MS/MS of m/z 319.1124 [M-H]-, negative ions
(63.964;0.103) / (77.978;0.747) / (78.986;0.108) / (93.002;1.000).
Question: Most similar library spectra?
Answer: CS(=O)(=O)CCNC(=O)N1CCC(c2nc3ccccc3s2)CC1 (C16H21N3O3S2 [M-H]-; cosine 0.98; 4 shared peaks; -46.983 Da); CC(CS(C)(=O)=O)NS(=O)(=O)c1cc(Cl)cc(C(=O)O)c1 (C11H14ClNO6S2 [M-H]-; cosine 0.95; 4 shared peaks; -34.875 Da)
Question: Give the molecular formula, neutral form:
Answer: C16H20N2O3S
Question: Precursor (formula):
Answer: C16H19N2O3S-
Question: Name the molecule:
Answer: 3-(2-methanesulfonylethyl)-1-methyl-1-[(naphthalen-1-yl)methyl]urea
Question: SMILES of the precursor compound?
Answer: c1(CN(C)C(=O)NCCS(C)(=O)=O)cccc2ccccc12
Question: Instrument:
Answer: Bruker timsTOF Pro 2
Question: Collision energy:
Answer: 60 eV
Question: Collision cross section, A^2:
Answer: 177.1
